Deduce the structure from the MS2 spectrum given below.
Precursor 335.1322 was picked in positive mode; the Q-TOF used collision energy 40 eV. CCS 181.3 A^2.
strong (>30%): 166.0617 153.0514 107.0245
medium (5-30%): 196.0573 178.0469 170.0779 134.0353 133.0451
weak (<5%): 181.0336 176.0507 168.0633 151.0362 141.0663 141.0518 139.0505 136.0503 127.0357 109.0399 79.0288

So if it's [M+H]+, the molecule itself is 335.1322 - 1.0073 = 334.1249 Da.
formula_candidates=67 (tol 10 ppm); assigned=C16H16F2N4O2; error=+2.4 ppm; rdbe=10
Assign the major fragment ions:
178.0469 C10H6F2N+, loss of C6H11N3O2
166.0617 C7H8N3O2+, loss of C9H9F2N
153.0514 C9H7F2+, loss of C7H10N4O2
134.0353 C6H4N3O+, loss of C10H13F2NO
107.0245 C5H3N2O+, loss of C11H14F2N2O
Fragment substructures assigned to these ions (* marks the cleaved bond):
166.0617 *C(=O)Nc1cc(COC)ncn1
153.0514 *CCc1c(F)cc(F)cc1C*
134.0353 *Cc1cc(NC(*)=O)ncn1
107.0245 *OCc1cc(*)ncn1
What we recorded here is 5,7-difluoro-N-[6-(methoxymethyl)pyrimidin-4-yl]-1,2,3,4-tetrahydroisoquinoline-2-carboxamide, with formula C16H16F2N4O2 and SMILES COCc1cc(NC(=O)N2CCc3c(F)cc(F)cc3C2)ncn1.
